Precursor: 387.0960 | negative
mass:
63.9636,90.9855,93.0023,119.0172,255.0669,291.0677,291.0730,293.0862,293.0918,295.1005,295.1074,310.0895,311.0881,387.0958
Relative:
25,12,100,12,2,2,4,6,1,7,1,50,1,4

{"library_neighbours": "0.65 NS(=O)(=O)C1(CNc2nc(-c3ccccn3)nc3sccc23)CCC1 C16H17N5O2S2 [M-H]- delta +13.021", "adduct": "[M-H]-", "formula": "C18H20N4O2S2", "fragments": "295.1005 C16H15N4S-; 119.0172 C4H7O2S-; 93.0023 C2H5O2S-; 90.9855 C2H3O2S-; 63.9636 O2S-", "rdbe": "11", "smiles": "CCS(=O)(=O)C1CN(c2nc(-c3cccnc3)nc3sc(C)c(C)c23)C1", "instrument": "Bruker timsTOF Pro 2", "collision_energy": "40 eV", "ccs": "190.7"}
